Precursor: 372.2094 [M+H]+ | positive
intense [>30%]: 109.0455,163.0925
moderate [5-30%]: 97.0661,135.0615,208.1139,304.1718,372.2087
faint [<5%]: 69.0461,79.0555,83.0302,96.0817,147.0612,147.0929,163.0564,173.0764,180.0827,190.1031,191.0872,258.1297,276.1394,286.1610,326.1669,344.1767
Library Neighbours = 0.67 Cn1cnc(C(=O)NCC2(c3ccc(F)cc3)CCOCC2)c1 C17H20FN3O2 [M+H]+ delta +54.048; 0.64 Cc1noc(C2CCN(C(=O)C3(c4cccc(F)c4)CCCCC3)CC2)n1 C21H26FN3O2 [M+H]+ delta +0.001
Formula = C21H26FN3O2
Diagnostic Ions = 109.0455 = fluorobenzyl
Smiles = O=C(NC1CC(Cn2ccnc2)CC1O)C1(Cc2cccc(F)c2)CCC1
Instrument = Bruker timsTOF Pro 2
Collision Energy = 40 eV
Ccs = 186.0
